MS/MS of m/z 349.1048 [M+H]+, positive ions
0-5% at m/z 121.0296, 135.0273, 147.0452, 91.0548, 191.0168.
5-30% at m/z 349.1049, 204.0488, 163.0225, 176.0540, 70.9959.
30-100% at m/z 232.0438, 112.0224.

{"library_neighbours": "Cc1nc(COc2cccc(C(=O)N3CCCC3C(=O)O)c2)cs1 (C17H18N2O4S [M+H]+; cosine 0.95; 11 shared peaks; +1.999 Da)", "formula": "C17H20N2O2S2", "fragments": "232.0438 C12H10NO2S+; 204.0488 C11H10NOS+; 176.0540 C10H10NS+; 163.0225 C9H7OS+; 112.0224 C5H6NS+", "smiles": "N1(C(=O)c2cccc(OCc3csc(C)n3)c2)CCSC(C)C1", "instrument": "Bruker timsTOF Pro 2", "collision_energy": "stepped 20/40/60 eV", "ccs": "179.4"}
